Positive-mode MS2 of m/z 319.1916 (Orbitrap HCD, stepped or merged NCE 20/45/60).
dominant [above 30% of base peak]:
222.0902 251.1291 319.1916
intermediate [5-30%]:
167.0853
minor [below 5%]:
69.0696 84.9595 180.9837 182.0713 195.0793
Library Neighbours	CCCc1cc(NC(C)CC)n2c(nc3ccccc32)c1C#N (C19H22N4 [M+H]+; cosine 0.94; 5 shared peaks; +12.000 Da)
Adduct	[M+H]+
Candidate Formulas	C12H23F5N4 (+0.1 ppm), C20H22N4 (-0.4 ppm), C17H23FN4O (-4.0 ppm); 10 CHNOPSFCl formulas within 5 ppm
Formula	C20H22N4
Groups	nitrile, benzene ring, pyridine, imidazole
Smiles	C1CCC(Nc2cc(CCC)c(C#N)c3nc4ccccc4n23)C1
